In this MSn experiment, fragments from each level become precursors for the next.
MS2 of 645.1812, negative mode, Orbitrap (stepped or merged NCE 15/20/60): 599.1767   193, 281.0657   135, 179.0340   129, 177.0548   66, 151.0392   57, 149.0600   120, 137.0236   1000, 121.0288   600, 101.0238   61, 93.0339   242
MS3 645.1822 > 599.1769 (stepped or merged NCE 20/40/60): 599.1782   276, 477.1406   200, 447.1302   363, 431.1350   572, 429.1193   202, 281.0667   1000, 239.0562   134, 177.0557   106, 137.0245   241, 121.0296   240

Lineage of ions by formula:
C31H33O15- -(CH2O2)-> C30H31O13-
Q: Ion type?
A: [M+HCOO]-
Q: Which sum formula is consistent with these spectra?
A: C30H32O13
Q: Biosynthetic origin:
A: Terpenoids; Monoterpenoids
Q: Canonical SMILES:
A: CC12CC3(O)OC(O1)C1(COC(=O)c4ccccc4)C3CC21OC1OC(COC(=O)c2ccc(O)cc2)C(O)C(O)C1O
Q: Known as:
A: mudanpioside C
